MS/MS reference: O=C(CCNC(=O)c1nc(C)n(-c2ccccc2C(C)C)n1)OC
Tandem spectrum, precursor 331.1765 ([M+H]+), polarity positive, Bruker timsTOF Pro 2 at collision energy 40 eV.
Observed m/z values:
<mass>228.114 245.141 246.125 158.097 91.055</mass>
<int>1000 84 61 35 29</int>
<annotation>"C13H14N3O+" "C13H17N4O+" "" "" "C7H7+"</annotation>
Collision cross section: 182.6
